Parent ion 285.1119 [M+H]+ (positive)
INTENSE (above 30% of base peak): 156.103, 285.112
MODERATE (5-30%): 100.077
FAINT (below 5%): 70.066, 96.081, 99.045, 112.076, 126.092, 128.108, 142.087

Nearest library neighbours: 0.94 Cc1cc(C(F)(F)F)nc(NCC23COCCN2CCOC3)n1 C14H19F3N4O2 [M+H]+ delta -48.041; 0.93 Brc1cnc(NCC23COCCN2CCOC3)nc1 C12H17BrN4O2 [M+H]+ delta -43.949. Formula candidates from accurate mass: C9H18ClFN4O3 (-1.8 ppm), C12H17ClN4O2 (+2.2 ppm), C10H22ClN2O3P (-3.6 ppm); 35 CHNOPSFCl formulas within 10 ppm. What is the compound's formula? C12H17ClN4O2. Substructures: tertiary amine; morpholine; pyrimidine; aryl chloride. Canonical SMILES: N(CC12COCCN1CCOC2)c1ncc(Cl)cn1. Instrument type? Bruker timsTOF Pro 2. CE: 20/40/60 eV combined. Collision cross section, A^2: 159.6.
